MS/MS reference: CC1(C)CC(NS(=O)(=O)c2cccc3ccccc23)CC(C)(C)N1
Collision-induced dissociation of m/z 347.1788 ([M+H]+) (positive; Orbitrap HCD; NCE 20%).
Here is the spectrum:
| m/z | rel. int. |
|---|---|
| 58.0649 | 665 |
| 123.1167 | 34 |
| 140.1432 | 302 |
| 274.0899 | 180 |
| 347.1786 | 999 |
